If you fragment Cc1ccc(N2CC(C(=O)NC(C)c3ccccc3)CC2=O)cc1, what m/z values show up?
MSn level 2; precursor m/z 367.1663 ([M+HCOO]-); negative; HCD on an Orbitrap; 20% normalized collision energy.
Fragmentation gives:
TALL, above 30% of base peak: 44.9976, 202.0862
MEDIUM, 5-30%: 321.1595
